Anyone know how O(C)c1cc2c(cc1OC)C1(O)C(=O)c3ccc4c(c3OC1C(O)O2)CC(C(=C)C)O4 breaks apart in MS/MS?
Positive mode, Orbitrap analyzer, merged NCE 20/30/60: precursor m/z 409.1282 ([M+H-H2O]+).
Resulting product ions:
187.0390 27 C11H7O3+
203.0699 18 C12H11O3+
263.0701 12 C17H11O3+
321.1111 14 C20H17O4+
349.1071 14 C21H17O5+
365.1381 12 C22H21O5+
381.1333 100 C22H21O6+
409.1281 90 C23H21O7+
